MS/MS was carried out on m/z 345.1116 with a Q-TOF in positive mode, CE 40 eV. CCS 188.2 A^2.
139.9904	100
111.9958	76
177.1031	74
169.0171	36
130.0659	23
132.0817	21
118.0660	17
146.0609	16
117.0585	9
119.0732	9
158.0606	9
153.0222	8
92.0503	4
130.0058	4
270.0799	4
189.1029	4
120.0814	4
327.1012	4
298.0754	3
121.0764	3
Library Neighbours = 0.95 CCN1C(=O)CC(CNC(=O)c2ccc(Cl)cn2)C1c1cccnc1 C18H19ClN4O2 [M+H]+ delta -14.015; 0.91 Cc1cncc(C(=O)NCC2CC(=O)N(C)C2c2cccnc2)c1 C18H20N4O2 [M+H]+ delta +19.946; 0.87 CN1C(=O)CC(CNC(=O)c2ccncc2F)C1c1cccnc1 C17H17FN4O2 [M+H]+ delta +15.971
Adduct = [M+H]+
Formula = C17H17ClN4O2
Smiles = CN1C(=O)CC(CNC(=O)c2ccc(Cl)cn2)C1c1cccnc1
